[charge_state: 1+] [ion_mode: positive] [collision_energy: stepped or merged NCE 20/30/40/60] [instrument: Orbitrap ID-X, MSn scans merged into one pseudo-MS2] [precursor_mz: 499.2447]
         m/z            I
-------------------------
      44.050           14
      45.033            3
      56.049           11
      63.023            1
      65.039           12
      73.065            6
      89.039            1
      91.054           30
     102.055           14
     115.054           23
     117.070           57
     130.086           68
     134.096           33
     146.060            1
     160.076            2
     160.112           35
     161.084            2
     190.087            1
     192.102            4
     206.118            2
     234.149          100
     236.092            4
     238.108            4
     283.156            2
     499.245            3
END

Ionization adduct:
[M+H]+
Composition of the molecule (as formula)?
C27H34N2O7
Propose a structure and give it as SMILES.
CCOC(=O)C(CCc1ccccc1)NC(C)C(=O)N1Cc2cc(OC)c(OC)cc2CC1C(=O)O
Identified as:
Moexipril
